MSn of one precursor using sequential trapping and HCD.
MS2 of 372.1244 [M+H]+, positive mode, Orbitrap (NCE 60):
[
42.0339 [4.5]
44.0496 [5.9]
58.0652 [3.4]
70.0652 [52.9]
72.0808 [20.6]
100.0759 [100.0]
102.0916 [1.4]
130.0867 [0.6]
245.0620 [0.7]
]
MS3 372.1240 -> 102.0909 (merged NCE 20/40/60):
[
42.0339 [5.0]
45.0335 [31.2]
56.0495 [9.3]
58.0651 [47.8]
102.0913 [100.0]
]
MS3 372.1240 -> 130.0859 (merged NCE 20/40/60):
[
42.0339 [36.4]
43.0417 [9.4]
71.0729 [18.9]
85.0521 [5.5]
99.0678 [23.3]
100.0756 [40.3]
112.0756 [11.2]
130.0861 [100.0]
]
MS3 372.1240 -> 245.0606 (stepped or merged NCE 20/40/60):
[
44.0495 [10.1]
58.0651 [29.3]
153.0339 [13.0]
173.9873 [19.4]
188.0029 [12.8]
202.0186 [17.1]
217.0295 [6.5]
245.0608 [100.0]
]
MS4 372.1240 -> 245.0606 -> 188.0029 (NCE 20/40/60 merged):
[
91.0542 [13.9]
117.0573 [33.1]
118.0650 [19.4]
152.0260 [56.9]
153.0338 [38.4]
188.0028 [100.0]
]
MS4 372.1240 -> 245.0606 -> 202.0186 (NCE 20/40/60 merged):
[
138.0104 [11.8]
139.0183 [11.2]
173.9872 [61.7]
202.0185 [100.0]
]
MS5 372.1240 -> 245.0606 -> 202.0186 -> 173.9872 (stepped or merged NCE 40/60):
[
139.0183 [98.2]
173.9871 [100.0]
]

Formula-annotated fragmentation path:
C17H24Cl2N3O2+ -(C12H12Cl2N2O)-> C5H12NO+
C17H24Cl2N3O2+ -(C11H12Cl2N2)-> C6H12NO2+
C17H24Cl2N3O2+ -(C6H9NO2)-> C11H15Cl2N2+ -(C3H7N)-> C8H8Cl2N+
C17H24Cl2N3O2+ -(C6H9NO2)-> C11H15Cl2N2+ -(C2H5N)-> C9H10Cl2N+ -(C2H4)-> C7H6Cl2N+
Chemical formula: C17H23Cl2N3O2. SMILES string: CN1CCOC(C(=O)N2CCCN(c3ccc(Cl)c(Cl)c3)CC2)C1.
